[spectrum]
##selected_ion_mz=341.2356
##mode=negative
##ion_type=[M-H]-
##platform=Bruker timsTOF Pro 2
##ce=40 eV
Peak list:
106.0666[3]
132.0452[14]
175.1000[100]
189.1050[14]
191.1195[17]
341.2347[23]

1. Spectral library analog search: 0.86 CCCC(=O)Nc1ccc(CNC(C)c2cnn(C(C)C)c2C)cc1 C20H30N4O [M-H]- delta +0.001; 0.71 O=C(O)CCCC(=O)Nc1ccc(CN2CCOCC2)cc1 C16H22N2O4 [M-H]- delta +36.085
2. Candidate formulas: C17H31FN4O2 (-0.7 ppm), C20H30N4O (+2.7 ppm), C10H28F2N10O (+3.8 ppm), C13H27FN10 (+7.2 ppm); 13 CHNOPSFCl formulas within 10 ppm
3. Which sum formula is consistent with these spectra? C20H30N4O
4. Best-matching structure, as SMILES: Cc1c(C(C)NCc2ccc(NC(=O)C(C)C)cc2)cnn1C(C)C
